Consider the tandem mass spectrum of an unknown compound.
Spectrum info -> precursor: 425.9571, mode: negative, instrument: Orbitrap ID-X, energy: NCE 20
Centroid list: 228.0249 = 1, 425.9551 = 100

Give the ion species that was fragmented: [M-H]-. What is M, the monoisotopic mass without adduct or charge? 426.9643. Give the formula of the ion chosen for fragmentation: C15H7BrF6NO2-. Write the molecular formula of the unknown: C15H8BrF6NO2. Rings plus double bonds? 9. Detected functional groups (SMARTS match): amide; phenol; benzene ring; trifluoromethyl; aryl bromide. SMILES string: O=C(Nc1cc(C(F)(F)F)ccc1C(F)(F)F)c1cc(Br)ccc1O.
